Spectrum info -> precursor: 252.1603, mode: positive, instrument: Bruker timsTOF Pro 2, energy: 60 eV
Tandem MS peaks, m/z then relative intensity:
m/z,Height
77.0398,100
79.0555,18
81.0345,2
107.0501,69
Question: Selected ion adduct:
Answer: [M+H]+
Question: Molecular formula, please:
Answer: C14H21NO3
Question: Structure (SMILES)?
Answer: CC(C)Oc1cccc(CN(C)C(C)C(=O)O)c1
